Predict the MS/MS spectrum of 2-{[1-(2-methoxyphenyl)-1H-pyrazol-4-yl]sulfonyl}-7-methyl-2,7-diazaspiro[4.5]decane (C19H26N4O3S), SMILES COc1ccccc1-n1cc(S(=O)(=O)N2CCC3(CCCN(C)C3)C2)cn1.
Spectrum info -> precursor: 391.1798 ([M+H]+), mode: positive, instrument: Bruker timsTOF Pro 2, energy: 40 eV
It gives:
110.0974;16
124.1133;13
134.0610;17
137.1207;10
153.1393;27
173.0718;21
237.0338;77
391.1813;100
Ion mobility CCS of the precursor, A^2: 197.4
